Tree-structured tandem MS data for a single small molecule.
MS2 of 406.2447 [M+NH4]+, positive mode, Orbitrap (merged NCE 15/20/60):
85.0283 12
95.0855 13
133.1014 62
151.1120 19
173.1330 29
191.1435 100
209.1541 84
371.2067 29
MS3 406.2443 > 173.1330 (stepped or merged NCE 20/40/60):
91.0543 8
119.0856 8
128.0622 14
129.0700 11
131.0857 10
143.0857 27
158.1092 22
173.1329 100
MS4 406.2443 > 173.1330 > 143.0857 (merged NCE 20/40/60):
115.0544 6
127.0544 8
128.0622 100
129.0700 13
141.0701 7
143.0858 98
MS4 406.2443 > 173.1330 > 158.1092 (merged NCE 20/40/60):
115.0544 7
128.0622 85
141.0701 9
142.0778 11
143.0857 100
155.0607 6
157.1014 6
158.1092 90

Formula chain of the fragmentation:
C19H36NO8+ -(C6H19NO8)-> C13H17+ -(C2H6)-> C11H11+
C19H36NO8+ -(C6H19NO8)-> C13H17+ -(CH3)-> C12H14+
- Assigned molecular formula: C19H32O8
- What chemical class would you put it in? Terpene glycosides
- SMILES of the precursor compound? CC(=O)CCC1=C(C)C(OC2OC(CO)C(O)C(O)C2O)C(O)CC1(C)C
